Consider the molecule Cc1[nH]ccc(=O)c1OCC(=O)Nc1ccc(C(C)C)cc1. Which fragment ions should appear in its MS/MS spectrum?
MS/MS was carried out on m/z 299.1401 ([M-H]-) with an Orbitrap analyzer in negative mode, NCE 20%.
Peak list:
Tall (above 30% of base peak) | 299.1393
Medium (5-30%) | 96.0449	123.0320	136.0397	138.0553	158.0967	164.0345
Short (below 5%) | 124.0398	134.0967	202.0863	241.1337
